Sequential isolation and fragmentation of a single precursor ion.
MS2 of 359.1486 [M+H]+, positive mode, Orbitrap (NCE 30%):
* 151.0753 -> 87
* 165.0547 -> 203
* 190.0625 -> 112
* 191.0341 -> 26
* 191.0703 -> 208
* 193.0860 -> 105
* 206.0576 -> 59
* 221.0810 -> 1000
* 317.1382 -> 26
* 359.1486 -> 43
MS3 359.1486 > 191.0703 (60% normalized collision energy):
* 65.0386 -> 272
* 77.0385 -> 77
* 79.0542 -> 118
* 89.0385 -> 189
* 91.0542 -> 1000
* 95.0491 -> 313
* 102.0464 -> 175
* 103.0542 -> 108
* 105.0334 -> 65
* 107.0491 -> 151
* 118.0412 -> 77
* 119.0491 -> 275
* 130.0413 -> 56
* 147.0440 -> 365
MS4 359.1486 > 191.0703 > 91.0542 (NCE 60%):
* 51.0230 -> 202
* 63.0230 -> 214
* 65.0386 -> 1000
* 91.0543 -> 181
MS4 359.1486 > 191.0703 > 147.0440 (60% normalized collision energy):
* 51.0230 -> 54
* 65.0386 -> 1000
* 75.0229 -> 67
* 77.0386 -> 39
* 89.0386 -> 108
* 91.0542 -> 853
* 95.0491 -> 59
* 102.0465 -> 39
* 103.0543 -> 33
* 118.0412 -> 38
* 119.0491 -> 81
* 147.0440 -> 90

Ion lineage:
C20H23O6+ -(C9H12O3)-> C11H11O3+ -(C4H4O3)-> C7H7+
C20H23O6+ -(C9H12O3)-> C11H11O3+ -(C2H4O)-> C9H7O2+
formula: C20H22O6
class: Linear 1,3-diarylpropanoids / Chalcones and dihydrochalcones
name: MD2-IN-1
smiles: COc1ccc(C(=O)C=Cc2cc(OC)c(OC)c(OC)c2)cc1OC
